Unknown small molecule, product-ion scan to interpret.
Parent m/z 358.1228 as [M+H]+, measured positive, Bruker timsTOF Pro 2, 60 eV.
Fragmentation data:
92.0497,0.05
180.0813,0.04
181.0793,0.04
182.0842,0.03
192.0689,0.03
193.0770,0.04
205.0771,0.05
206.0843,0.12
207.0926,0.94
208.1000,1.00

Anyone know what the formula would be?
C18H19N3O3S
Structural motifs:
sulfonamide; benzene ring; pyridine; morpholine; imidazole
Annotation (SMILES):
c1(S(=O)(=O)N2CCOCC2)cccc(-c2cn3cccc(C)c3n2)c1
Identify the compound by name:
4-(3-{8-methylimidazo[1,2-a]pyridin-2-yl}benzenesulfonyl)morpholine
